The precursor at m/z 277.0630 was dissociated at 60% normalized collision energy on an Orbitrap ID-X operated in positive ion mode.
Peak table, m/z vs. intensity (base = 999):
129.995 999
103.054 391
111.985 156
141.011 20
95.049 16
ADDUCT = [M+H]+
FORMULA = C13H12N2O3S
SMILES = O=C(NCC(C(=O)O)c1ccccc1)c1cscn1
